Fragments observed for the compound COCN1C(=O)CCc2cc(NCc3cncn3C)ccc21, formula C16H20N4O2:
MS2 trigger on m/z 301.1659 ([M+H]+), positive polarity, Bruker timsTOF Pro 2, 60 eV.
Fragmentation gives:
abundant (>30%) | 95.0609, 145.0766
less abundant (5-30%) | 96.0686, 83.0613, 175.0873, 119.0737, 118.0659, 81.0455
